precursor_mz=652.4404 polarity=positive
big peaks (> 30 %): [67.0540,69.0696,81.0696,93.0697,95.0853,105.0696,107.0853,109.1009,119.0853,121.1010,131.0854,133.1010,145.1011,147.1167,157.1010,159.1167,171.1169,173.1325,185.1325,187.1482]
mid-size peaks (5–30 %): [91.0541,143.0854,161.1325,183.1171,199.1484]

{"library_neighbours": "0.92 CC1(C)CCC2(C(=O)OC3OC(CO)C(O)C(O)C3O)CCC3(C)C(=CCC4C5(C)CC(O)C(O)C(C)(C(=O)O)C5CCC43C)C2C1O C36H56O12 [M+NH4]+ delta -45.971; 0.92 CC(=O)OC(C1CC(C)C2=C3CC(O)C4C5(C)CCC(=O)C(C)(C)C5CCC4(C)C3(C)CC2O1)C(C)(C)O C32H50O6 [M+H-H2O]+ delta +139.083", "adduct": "[M+NH4]+", "formula": "C36H58O9", "fragments": "119.0853 C9H11+, 109.1009 C8H13+, 81.0696 C6H9+", "np_class": "Terpenoids > Triterpenoids", "name": "Momordicoside L", "smiles": "CC(CC=CC(C)(C)O)C1CCC2(C)C3C(OC4OC(CO)C(O)C(O)C4O)C=C4C(CCC(O)C4(C)C)C3(C=O)CCC12C", "instrument": "Orbitrap ID-X", "collision_energy": "NCE 60%"}
